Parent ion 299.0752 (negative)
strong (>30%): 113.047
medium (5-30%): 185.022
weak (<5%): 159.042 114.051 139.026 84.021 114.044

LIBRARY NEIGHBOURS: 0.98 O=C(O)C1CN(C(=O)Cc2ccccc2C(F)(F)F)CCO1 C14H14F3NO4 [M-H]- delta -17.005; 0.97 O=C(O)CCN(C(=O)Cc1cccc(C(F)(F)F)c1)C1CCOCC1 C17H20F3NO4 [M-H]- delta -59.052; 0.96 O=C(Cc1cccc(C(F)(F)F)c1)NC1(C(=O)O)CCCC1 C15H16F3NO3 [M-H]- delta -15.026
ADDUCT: [M-H]-
CANDIDATE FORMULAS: C11H15F3O6 (+1.3 ppm), C12H11F3N4O2 (-3.1 ppm), C14H14F2O5 (+5.2 ppm), C14H15ClF2N2O (-5.4 ppm), C16H19Cl2F (-7.7 ppm); 52 CHNOPSFCl formulas within 10 ppm
FORMULA: C12H11F3N4O2
FRAGMENTS: 185.022 C9H4F3O-, 159.042 C8H6F3-, 113.047 C3H5N4O-
NAME: N-[(5-oxo-4,5-dihydro-1H-1,2,4-triazol-3-yl)methyl]-2-[4-(trifluoromethyl)phenyl]acetamide
SMILES: O=C(Cc1ccc(C(F)(F)F)cc1)NCc1n[nH]c(=O)[nH]1
INSTRUMENT: Bruker timsTOF Pro 2
COLLISION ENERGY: 40 eV
CCS: 170.9
